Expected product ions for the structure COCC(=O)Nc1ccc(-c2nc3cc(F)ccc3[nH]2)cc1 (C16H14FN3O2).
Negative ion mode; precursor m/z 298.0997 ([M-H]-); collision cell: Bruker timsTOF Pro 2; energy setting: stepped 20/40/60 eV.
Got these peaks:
strong (>30%): 298.1010 225.0713
medium (5-30%): 198.0602 224.0637
weak (<5%): 236.0626
